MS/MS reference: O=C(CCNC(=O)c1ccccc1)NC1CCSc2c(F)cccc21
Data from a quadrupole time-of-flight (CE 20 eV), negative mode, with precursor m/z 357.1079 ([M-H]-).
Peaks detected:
strong (>30%): 357.108 [C19H18FN2O2S-]
medium (5-30%): 120.046 [C7H6NO-] 154.013 [C7H5FNS-] 182.045 [C9H9FNS-] 208.024 [C10H7FNOS-] 224.056 [C11H11FNOS-] 236.055 [C12H11FNOS-] 329.078 [C17H14FN2O2S-]
CCS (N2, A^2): 181.4
